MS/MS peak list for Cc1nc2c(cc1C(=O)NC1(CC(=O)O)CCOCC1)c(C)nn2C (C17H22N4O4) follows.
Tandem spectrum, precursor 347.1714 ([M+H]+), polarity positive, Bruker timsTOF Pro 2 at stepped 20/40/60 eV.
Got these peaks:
>30%: 188.0830 [C10H10N3O+],347.1734 [C17H23N4O4+]
5-30%: 160.0876 [C9H10N3+],205.1092 [C10H13N4O+]
<5%: 92.0498 [C6H6N+],119.0608,133.0765
